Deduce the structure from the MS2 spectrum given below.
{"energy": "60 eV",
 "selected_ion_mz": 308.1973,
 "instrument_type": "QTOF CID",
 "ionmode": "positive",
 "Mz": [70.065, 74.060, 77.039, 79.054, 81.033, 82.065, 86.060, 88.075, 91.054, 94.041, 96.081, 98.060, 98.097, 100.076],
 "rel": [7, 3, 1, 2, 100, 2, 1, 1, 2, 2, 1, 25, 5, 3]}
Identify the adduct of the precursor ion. [M+H]+. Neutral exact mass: 307.1896. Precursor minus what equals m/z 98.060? C11H18N2O2. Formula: C16H25N3O3. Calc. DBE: 6. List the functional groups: tertiary amine, urea, morpholine, furan. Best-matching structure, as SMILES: CN(CC1CC1)CC1CN(C(=O)NCc2ccco2)CCO1.
